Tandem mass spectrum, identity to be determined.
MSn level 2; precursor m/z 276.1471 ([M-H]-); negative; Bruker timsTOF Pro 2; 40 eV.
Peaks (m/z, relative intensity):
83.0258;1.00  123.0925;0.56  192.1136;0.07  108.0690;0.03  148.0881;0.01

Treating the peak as [M-H]- leaves a neutral of 276.1471 + 1.0073 = 277.1544 Da.
Formula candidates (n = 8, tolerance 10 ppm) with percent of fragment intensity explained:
C13H19N5O2 +1.8 ppm, 100%
C10H20FN5O3 -2.3 ppm, 95%
C11H24N3O3P -4.2 ppm, 95%
C12H24ClN3O2 -4.8 ppm, 95%
Preferred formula C13H19N5O2 -- +1.8 ppm, RDBE 7, strongest fragment support.
Fragment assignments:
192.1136 C10H14N3O-, loss of C3H4N2O
123.0925 C7H11N2-, loss of C6H7N3O2
108.0690 C6H8N2-, loss of C7H10N3O2
83.0258 C3H3N2O-, loss of C10H15N3O
Match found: C13H19N5O2 / Cc1nc(C(C)NC(=O)c2c[nH]nc2C(C)(C)C)no1
